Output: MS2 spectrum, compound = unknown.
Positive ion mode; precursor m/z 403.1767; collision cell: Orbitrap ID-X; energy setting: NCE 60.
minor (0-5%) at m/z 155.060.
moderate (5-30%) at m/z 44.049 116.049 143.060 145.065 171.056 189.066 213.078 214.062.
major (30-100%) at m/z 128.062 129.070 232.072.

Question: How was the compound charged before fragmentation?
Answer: [M+H]+
Question: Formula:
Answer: C23H22N4O3
Question: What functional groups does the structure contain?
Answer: amide; benzene ring; morpholine; pyrazole
Question: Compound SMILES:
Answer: NC(=O)c1cc(C(=O)N2CCOC3(CCc4ccccc43)C2)nn1-c1ccccc1
